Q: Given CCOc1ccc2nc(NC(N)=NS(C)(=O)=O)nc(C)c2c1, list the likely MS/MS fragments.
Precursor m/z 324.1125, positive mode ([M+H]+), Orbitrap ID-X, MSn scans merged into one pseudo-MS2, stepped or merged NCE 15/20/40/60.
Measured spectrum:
strong (>30%): 159.0552 [C9H7N2O+] 177.0659 201.0771 [C10H9N4O+] 229.1083 [C12H13N4O+] 307.0860 [C13H15N4O3S+] 324.1125 [C13H18N5O3S+]
medium (5-30%): 132.0443 172.0744 200.0694 205.0972
weak (<5%): 63.0228 90.0337 104.0494 176.0822 [C9H10N3O+] 187.0867 [C11H11N2O+] 228.1008 [C12H12N4O+]
